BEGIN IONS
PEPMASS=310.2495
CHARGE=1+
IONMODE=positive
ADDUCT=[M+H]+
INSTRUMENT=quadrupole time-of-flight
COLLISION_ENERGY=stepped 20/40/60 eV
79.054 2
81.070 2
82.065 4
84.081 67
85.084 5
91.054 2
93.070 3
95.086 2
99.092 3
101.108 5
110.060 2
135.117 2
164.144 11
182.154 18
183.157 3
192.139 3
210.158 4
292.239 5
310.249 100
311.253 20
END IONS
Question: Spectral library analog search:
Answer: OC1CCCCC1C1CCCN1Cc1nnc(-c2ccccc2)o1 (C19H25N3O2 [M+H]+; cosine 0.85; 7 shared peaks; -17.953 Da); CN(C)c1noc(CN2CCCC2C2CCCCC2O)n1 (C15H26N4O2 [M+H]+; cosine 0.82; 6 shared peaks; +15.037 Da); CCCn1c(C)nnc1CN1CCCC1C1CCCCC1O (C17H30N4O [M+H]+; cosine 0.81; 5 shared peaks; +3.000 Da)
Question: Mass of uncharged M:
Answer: 309.2416
Question: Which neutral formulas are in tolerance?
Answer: C10H31N9S (-0.3 ppm), C17H31N3O2 (+1.9 ppm), C12H32ClN7 (+4.7 ppm), C15H30F3N3 (+9.8 ppm); 7 CHNOPSFCl formulas within 10 ppm
Question: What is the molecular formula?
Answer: C17H31N3O2
Question: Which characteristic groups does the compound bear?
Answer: amide, alcohol, tertiary amine, piperazine, pyrrolidine
Question: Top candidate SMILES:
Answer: CN1CCN(C(=O)CN2CCCC2C2CCCCC2O)CC1
